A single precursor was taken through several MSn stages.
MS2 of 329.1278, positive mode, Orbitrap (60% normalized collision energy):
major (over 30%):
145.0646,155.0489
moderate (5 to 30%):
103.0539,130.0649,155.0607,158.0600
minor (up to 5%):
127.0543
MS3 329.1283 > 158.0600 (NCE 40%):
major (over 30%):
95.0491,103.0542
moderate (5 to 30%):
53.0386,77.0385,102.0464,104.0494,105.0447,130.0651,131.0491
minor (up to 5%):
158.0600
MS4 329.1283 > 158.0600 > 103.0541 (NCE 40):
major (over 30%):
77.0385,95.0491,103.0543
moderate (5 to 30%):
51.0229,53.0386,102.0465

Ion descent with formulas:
C21H17N2O2+ -(C11H9NO)-> C10H8NO+ -(C2HNO)-> C8H7+
- Ion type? [M+H]+
- Best-fit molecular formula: C21H16N2O2
- What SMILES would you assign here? O=C(NCc1cncc(-c2ccco2)c1)c1cccc2ccccc12
